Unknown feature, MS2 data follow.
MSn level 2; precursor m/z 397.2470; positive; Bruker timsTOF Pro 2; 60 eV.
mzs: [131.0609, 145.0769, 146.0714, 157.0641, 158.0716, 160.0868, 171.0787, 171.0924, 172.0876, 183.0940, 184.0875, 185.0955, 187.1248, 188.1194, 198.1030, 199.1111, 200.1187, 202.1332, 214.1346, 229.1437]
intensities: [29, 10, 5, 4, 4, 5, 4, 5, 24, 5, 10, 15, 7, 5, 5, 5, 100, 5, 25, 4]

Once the [M+H]+ adduct is accounted for, M = 397.2470 - 1.0073 = 396.2397 Da.
For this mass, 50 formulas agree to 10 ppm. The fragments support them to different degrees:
C17H29FN8O2 -0.1 ppm, 94%
C19H32F4N2O2 -0.7 ppm, 76%
C18H33N6O2P -1.4 ppm, 93%
C20H28N8O +2.8 ppm, 97%
C17H32N8OS -5.7 ppm, 90%
Consensus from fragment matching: C20H28N8O (+2.8 ppm error, RDBE 11).
Product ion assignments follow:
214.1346 C13H16N3+, loss of C7H13N5O
200.1187 C12H14N3+, loss of C8H15N5O
198.1030 C12H12N3+, loss of C8H17N5O
187.1248 C12H15N2+, loss of C8H14N6O
184.0875 C11H10N3+, loss of C9H19N5O
183.0940 C12H11N2+, loss of C8H18N6O
172.0876 C10H10N3+, loss of C10H19N5O
145.0769 C9H9N2+, loss of C11H20N6O
131.0609 C8H7N2+, loss of C12H22N6O
Formula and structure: C20H28N8O; CN1CC(c2ccnc(N3CCCC3)n2)C2(C1)CN(C(=O)CCn1cncn1)C2
